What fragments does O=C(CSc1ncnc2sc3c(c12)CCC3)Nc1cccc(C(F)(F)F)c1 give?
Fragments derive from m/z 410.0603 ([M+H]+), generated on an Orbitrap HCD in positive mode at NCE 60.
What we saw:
146.0059;2 [C8H4NS+] 148.0215;6 [C8H6NS+] 173.0169;20 [C9H5N2S+] 187.0324;6 188.0404;2 189.0481;5 190.0559;9 205.9968;24 [C9H6N2S2+] 209.0203;5 [C9H9N2S2+] 221.0202;100 [C10H9N2S2+] 249.0152;13 [C11H9N2OS2+]
